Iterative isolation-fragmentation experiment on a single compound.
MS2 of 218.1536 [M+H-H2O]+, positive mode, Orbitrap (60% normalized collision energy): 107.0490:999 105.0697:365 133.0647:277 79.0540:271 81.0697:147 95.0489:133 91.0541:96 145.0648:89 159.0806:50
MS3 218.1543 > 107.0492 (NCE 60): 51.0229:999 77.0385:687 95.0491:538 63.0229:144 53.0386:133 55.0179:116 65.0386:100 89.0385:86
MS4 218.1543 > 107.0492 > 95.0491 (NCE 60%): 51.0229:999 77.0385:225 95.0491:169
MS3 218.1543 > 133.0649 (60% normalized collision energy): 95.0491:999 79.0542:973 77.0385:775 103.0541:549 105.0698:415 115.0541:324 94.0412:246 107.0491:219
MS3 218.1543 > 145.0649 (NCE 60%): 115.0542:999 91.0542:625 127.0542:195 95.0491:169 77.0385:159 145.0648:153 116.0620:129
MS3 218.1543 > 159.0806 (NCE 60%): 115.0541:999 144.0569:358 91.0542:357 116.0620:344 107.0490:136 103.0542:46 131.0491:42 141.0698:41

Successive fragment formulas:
C14H20NO+ -(C7H13N)-> C7H7O+ -(C)-> C6H7O+
C14H20NO+ -(C5H11N)-> C9H9O+
C14H20NO+ -(C4H11N)-> C10H9O+
C14H20NO+ -(C3H9N)-> C11H11O+
1. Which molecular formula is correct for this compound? C14H21NO2
2. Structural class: Organic oxygen compounds > Organooxygen compounds > Alcohols and polyols
3. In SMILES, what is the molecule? NCC(c1ccc(O)cc1)C1(O)CCCCC1
